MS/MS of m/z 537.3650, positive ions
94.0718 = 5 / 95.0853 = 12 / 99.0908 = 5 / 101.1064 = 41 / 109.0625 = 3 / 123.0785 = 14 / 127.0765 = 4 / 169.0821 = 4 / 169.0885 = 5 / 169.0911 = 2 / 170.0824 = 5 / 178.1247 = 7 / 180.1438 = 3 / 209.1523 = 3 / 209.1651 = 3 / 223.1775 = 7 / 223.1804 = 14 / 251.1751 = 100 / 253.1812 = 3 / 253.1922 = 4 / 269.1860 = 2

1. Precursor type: [2M+H]+
2. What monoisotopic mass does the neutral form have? 268.1787
3. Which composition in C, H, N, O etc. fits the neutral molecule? C14H24N2O3
4. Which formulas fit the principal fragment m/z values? 251.1751 C14H23N2O2+, 223.1804 C13H23N2O+, 123.0785 C8H11O+, 101.1064 C5H13N2+, 95.0853 C7H11+
5. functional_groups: carboxylic acid, amide, tertiary amine, piperazine
6. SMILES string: C1(CC(=O)O)(CC(=O)N2CCN(C)CC2)CCCC1
7. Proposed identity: 2-{1-[2-(4-methylpiperazin-1-yl)-2-oxoethyl]cyclopentyl}acetic acid
8. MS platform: Bruker timsTOF Pro 2
9. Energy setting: 60 eV
10. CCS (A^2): 246.6
